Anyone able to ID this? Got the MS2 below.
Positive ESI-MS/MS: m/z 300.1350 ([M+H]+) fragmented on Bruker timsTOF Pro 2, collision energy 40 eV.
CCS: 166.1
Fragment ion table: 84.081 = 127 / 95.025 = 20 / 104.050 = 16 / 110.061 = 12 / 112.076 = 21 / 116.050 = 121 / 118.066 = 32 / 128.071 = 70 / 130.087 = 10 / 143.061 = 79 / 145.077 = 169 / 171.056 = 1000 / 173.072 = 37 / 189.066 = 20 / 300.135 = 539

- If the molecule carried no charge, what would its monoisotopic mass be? 299.1270
- What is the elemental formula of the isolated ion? C16H18N3O3+
- What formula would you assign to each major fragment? 171.056 C10H7N2O+; 145.077 C9H9N2+; 143.061 C9H7N2+; 128.071 C6H10NO2+; 84.081 C5H10N+
- Formula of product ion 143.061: C9H7N2+
- Going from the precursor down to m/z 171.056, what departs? C6H11NO2
- Characteristic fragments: 84.081 = tetrahydropyridinium (piperidine type)
- Formula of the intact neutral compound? C16H17N3O3
- Index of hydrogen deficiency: 10
- Groups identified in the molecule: carboxylic acid; amide; benzene ring; piperidine; imidazole
- Write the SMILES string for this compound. c1ccccc1-n1cncc1C(=O)N1CCCC(C(=O)O)C1
- Proposed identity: 1-(1-phenyl-1H-imidazole-5-carbonyl)piperidine-3-carboxylic acid
